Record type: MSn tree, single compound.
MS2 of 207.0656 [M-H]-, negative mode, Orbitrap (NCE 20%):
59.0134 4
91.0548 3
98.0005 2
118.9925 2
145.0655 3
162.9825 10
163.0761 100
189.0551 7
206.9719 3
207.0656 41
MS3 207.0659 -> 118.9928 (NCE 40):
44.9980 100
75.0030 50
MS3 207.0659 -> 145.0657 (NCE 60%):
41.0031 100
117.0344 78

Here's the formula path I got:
C11H11O4- -(CH2O3)-> C10H9O-
Which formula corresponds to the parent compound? C11H12O4
Chemotaxonomic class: Phenylpropanoids and polyketides > Phenylpropanoic acids
Which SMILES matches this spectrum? O=C(O)CC(Cc1ccccc1)C(=O)O
Substance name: 2-benzylsuccinic acid
